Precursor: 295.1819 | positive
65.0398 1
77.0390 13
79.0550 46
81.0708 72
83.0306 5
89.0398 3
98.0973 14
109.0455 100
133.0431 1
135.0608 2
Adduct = [M+H]+
Neutral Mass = 294.1744
Candidate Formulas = C17H27O2P (-0.8 ppm), C16H23FN2O2 (+0.9 ppm), C14H28FO3P (-4.7 ppm); 13 CHNOPSFCl formulas within 10 ppm
Formula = C16H23FN2O2
Fragments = 109.0455 C7H6F+; 98.0973 C6H12N+; 81.0708 C6H9+
Smiles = O=C(NCCCc1cccc(F)c1)NCC1CCCC1O
Instrument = Bruker timsTOF Pro 2
Collision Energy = 60 eV
Ccs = 166.0
